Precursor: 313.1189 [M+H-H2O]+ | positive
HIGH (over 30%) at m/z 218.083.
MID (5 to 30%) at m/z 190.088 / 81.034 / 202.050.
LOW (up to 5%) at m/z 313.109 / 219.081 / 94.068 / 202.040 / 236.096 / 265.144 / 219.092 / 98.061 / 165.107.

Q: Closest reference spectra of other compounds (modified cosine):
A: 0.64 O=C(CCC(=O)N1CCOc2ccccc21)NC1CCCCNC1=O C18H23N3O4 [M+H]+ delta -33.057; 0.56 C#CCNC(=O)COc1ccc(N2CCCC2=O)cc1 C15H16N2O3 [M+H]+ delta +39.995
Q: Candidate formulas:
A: C14H19FN2O6 (-1.6 ppm), C17H18N2O5 (+1.9 ppm), C20H17F3O (-2.9 ppm), C12H19ClN6O3 (+4.5 ppm), C17H19ClN4O (-7.7 ppm); 64 CHNOPSFCl formulas within 10 ppm
Q: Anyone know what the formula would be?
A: C17H18N2O5
Q: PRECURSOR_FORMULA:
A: C17H17N2O4+
Q: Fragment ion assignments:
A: 218.083 C12H12NO3+; 202.050 C11H8NO3+; 190.088 C11H12NO2+; 81.034 C5H5O+
Q: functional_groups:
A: carboxylic acid; amide; pyridine; piperidine; furan
Q: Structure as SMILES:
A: O=C(O)C1CCCN(C(=O)c2ccc(Cn3ccccc3=O)o2)C1
Q: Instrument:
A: Bruker timsTOF Pro 2
Q: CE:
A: 20 eV
Q: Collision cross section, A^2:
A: 164.7
